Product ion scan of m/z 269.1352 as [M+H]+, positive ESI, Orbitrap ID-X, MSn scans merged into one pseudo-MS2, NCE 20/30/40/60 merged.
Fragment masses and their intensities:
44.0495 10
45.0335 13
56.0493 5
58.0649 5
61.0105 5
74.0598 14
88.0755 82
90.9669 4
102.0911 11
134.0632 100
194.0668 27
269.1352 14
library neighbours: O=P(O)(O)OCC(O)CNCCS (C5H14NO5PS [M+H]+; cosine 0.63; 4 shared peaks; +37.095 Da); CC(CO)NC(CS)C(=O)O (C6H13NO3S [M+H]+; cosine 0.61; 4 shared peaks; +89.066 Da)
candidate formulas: C10H24N2O2S2 (0.0 ppm), C8H18F2N6S (-0.9 ppm), C10H16N6O3 (-1.7 ppm), C9H20N2O7 (+3.3 ppm); 8 CHNOPSFCl formulas within 5 ppm
formula: C10H24N2O2S2
fragments: 194.0668 C7H16NOS2+; 134.0632 C5H12NOS+; 102.0911 C5H12NO+; 88.0755 C4H10NO+; 74.0598 C3H8NO+; 58.0649 C3H8N+; 45.0335 C2H5O+; 44.0495 C2H6N+
smiles: CN(CCO)CCSSCCN(C)CCO
